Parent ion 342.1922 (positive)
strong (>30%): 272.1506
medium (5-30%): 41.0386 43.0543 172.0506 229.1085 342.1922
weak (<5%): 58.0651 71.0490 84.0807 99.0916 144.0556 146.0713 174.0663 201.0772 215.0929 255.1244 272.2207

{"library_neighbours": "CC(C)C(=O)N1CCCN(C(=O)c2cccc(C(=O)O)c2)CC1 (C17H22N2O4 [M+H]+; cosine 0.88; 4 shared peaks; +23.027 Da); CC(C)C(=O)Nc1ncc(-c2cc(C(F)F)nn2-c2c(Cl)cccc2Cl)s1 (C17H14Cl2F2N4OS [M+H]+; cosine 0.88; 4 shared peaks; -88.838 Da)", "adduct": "[M+H]+", "neutral_mass": "341.1852", "candidate_formulas": "C18H23N5O2 (-0.7 ppm), C13H23F4N5O (+3.1 ppm), C17H27NO6 (+3.2 ppm), C13H26F3N5S (-3.5 ppm); 15 CHNOPSFCl formulas within 5 ppm", "formula": "C18H23N5O2", "fragments": "272.1506 C14H18N5O+; 229.1085 C12H13N4O+; 172.0506 C9H6N3O+; 43.0543 C3H7+; 41.0386 C3H5+", "smiles": "CC(C)C(=O)N1CCCN(C(=O)c2ccnc(-n3ccnc3)c2)CC1", "instrument": "Orbitrap ID-X", "collision_energy": "45% (normalized)"}
